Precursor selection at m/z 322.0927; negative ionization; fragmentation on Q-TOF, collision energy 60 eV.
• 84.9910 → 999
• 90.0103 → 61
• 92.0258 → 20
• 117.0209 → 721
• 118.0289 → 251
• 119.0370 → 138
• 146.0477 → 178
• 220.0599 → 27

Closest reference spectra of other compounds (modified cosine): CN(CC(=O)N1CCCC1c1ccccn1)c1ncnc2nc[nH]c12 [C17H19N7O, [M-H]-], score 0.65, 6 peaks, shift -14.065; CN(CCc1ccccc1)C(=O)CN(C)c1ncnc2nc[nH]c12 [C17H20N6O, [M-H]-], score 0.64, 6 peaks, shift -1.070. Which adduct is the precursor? [M-H]-. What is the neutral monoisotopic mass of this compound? 323.0994. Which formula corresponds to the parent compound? C14H12F3N5O. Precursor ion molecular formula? C14H11F3N5O-. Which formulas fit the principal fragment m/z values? 146.0477 C6H4N5-; 117.0209 C5HN4-; 84.9910 CF3O-. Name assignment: N-methyl-N-{[2-(trifluoromethoxy)phenyl]methyl}-7H-purin-6-amine. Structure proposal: CN(Cc1ccccc1OC(F)(F)F)c1ncnc2nc[nH]c12.
